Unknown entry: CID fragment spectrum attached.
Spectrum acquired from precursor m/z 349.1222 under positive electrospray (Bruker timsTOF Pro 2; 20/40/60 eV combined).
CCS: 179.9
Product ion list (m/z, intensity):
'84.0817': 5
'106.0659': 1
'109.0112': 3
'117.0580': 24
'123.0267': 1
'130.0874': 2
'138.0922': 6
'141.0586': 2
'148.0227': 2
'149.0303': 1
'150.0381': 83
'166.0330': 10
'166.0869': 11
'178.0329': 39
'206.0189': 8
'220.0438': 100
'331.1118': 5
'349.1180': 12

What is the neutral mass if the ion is [M+H]+? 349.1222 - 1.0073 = 348.1149 Da.
formula_candidates=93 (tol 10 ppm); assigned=C17H20N2O4S; error=+1.6 ppm; rdbe=9
The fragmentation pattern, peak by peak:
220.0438 C11H10NO2S+, loss of C6H11NO2
178.0329 C9H8NOS+, loss of C8H13NO3
166.0869 C9H12NO2+, loss of C8H9NO2S
166.0330 C8H8NOS+, loss of C9H13NO3
150.0381 C8H8NS+, loss of C9H13NO4
138.0922 C8H12NO+, loss of C9H9NO3S
117.0580 C8H7N+, loss of C9H14NO4S
Conclusion: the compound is c1ccc2c(c1)SCC(=O)N2CCC(=O)N1CCCCC1C(=O)O, formula C17H20N2O4S.
